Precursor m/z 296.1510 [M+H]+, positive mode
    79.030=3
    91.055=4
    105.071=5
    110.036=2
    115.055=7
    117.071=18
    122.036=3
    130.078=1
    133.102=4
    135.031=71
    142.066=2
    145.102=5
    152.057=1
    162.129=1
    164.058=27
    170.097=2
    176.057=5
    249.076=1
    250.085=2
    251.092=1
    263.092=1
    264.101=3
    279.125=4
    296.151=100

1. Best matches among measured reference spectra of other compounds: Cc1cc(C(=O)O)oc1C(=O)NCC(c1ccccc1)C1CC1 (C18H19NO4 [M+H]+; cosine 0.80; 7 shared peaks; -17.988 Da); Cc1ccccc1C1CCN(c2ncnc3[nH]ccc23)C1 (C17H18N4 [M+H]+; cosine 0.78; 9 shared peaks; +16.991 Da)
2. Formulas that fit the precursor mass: C16H17N5O (+1.4 ppm), C8H21N7O3S (+3.6 ppm), C12H25NO5S (-5.5 ppm), C12H23ClFN3O2 (-8.7 ppm), C9H22N5O4P (+9.4 ppm); 19 CHNOPSFCl formulas within 10 ppm
3. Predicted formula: C16H17N5O
4. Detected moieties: benzene ring, pyrazole, pyrimidine
5. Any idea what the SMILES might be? CCc1ccc2c(c1)CN(c1nc(=O)c3cn[nH]c3[nH]1)CC2
6. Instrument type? Bruker timsTOF Pro 2
7. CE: 20/40/60 eV combined
8. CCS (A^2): 175.2
